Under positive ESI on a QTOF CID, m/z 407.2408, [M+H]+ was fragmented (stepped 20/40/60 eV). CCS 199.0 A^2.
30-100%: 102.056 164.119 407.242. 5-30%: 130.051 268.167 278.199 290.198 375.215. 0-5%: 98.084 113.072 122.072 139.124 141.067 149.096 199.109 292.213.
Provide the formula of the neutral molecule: C19H30N6O4. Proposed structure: COC(=O)N(C)CC(=O)N1CCN(C2CCCN(c3cc(C)nn3C)C2=O)CC1.
